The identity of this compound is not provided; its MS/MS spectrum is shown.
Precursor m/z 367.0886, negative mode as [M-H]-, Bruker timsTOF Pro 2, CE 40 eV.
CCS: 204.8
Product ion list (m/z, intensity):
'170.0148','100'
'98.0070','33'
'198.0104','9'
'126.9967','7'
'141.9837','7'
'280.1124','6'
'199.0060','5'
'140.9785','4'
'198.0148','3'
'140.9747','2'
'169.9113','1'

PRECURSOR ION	C17H20ClN2O3S-
FORMULA	C17H21ClN2O3S
SMILES	CCCOc1c(Cl)cc(C(=O)NCc2nc(C)cs2)cc1OCC
